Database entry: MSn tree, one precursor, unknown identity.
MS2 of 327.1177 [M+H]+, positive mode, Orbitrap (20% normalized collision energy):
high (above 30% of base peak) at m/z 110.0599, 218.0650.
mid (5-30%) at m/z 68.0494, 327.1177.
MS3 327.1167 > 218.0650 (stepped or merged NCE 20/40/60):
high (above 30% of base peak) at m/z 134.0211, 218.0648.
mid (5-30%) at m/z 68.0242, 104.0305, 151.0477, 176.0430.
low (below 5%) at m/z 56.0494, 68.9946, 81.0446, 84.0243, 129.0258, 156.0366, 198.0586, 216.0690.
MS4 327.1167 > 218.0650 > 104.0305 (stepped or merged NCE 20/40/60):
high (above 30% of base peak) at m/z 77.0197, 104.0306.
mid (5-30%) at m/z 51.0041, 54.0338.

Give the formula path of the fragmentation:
C13H14F3N6O+ -(C6H7NO)-> C7H7F3N5+
formula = C13H13F3N6O
smiles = Cc1noc(C)c1CN(C)c1cc(C(F)(F)F)nc2ncnn12
